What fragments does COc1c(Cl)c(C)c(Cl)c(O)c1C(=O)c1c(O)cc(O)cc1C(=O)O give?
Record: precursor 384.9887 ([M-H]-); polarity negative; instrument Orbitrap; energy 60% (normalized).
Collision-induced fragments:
308.971|100.0 (C14H7Cl2O4-)
177.990|46.8
91.019|40.9 (C6H3O-)
245.000|40.8
149.024|32.9 (C8H5O3-)
121.029|32.9 (C7H5O2-)
193.014|29.6
126.995|27.0
209.024|16.4
272.995|16.0 (C14H6ClO4-)
189.959|13.1 (C7H4Cl2O2-)
134.001|12.4 (C7H2O3-)
237.018|8.0
181.029|7.6
149.996|7.0
89.003|4.8 (C6HO-)
